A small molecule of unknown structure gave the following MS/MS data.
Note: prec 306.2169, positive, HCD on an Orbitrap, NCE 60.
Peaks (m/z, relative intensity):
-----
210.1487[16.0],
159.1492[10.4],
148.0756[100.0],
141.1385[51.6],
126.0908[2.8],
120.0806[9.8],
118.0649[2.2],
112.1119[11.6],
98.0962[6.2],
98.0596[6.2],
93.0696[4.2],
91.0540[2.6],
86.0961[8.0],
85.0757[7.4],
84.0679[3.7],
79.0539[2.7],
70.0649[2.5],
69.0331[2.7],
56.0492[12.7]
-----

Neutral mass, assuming [M+H]+: 306.2169 - 1.0073 = 305.2096 Da.
Within 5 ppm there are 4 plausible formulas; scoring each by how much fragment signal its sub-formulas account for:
C12H28ClN7 +0.5 ppm, 77%
C17H27N3O2 -2.3 ppm, 100%
C10H24FN9O +2.7 ppm, 50%
The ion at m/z 159.1492 discriminates the candidates: C17H27N3O2 gives C8H19N2O+, while C12H28ClN7 offers no subformula.
C17H27N3O2 explains the most fragment signal, so it is taken as the formula (-2.3 ppm, 6 rings plus double bonds).
Peak-by-peak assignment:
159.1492 C8H19N2O+, loss of C9H9NO
148.0756 C9H10NO+, loss of C8H18N2O
141.1385 C8H17N2+, loss of C9H11NO2
112.1119 C7H14N+, loss of C10H14N2O2
56.0492 C3H6N+, loss of C14H22N2O2
Interpreted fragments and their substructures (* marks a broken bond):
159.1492 *N1CCN(CC(C)(C)O)CC1
148.0756 *C(=O)c1cc2c([nH]1)CCCC2
141.1385 *N1CCN(CC(*)(C)C)CC1
Assigned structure CC(C)(O)CN1CCN(C(=O)c2cc3c([nH]2)CCCC3)CC1; molecular formula C17H27N3O2.
